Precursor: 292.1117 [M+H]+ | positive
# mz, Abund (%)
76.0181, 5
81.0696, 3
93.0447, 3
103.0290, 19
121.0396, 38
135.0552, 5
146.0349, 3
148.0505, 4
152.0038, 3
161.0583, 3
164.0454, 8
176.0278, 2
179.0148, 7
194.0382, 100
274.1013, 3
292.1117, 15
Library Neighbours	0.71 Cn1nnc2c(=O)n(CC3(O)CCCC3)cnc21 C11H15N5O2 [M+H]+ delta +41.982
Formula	C14H17N3O2S
Fragments	194.0382 C8H8N3OS+; 179.0148 C7H5N3OS+; 148.0505 C7H6N3O+; 146.0349 C7H4N3O+
Groups	alcohol, thioether, pyridine, pyrimidine
Smiles	CSc1ncc2ccc(=O)n(C3CCCC3(C)O)c2n1
Instrument	Orbitrap ID-X, MSn scans merged into one pseudo-MS2
Collision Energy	stepped or merged NCE 20/30/40/60
